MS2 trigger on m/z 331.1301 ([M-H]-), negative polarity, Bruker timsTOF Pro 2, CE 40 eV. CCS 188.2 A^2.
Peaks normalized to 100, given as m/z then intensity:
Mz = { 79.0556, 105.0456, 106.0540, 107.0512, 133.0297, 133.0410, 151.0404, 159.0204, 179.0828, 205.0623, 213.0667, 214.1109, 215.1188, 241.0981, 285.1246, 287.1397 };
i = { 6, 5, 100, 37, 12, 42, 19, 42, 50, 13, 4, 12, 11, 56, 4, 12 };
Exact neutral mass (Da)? 332.1372. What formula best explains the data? C17H20N2O5. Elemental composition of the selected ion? C17H19N2O5-. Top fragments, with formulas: 241.0981 C14H13N2O2-; 179.0828 C9H11N2O2-; 106.0540 C6H6N2-. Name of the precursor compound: 6-({4-[(ethoxycarbonyl)amino]phenyl}carbamoyl)cyclohex-3-ene-1-carboxylic acid. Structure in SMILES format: O=C(Nc1ccc(NC(=O)OCC)cc1)C1CC=CCC1C(=O)O.
